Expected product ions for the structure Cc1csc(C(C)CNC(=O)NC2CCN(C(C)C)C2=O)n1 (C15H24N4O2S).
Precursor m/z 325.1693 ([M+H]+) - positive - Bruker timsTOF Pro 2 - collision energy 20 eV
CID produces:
183.0590:100[C8H11N2OS+] 143.1183:69[C7H15N2O+] 325.1696:10[C15H25N4O2S+] 157.0800:7[C7H13N2S+] 140.0534:3[C7H10NS+] 169.0974:2[C8H13N2O2+]
